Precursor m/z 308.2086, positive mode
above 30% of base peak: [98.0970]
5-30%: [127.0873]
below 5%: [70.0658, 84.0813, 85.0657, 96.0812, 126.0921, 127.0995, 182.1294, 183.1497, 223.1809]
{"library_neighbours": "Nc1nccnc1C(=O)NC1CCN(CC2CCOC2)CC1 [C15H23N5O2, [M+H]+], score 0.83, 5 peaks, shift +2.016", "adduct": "[M+H]+", "candidate_formulas": "C15H25N5O2 (+1.6 ppm), C13H30N3O3P (-3.8 ppm), C14H30ClN3O2 (-4.3 ppm), C14H29NO6 (+6.0 ppm), C13H24F3N5 (+9.6 ppm); 9 CHNOPSFCl formulas within 10 ppm", "formula": "C15H25N5O2", "precursor_ion": "C15H26N5O2+", "fragments": "223.1809 C13H23N2O+; 183.1497 C10H19N2O+; 127.0873 C6H11N2O+; 98.0970 C6H12N+; 84.0813 C5H10N+", "diagnostic_ions": "84.0813 = tetrahydropyridinium (piperidine type)", "smiles": "C1CCN(C(=O)CN(CC)C2CC2)CC1(O)Cn1ccnn1", "name": "2-[cyclopropyl(ethyl)amino]-1-{3-hydroxy-3-[(1H-1,2,3-triazol-1-yl)methyl]piperidin-1-yl}ethan-1-one", "instrument": "Bruker timsTOF Pro 2", "collision_energy": "40 eV", "ccs": "168.3"}
